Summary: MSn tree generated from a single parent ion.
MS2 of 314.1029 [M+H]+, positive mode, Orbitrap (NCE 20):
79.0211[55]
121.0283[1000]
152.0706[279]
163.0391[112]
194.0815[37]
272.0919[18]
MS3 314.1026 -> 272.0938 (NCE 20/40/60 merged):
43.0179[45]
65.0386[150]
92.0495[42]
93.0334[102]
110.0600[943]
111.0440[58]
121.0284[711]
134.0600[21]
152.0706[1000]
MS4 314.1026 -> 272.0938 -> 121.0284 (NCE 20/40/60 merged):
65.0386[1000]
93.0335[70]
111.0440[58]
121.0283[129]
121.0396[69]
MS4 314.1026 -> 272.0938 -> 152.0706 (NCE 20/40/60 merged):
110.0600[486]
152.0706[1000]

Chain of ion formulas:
C17H16NO5+ -(C2H2O)-> C15H14NO4+ -(C8H9NO2)-> C7H5O2+
C17H16NO5+ -(C2H2O)-> C15H14NO4+ -(C7H4O2)-> C8H10NO2+
{"formula": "C17H15NO5", "smiles": "CC(=O)Nc1ccc(OC2(C)OC(=O)c3ccccc3O2)cc1", "name": "Parcetasal"}
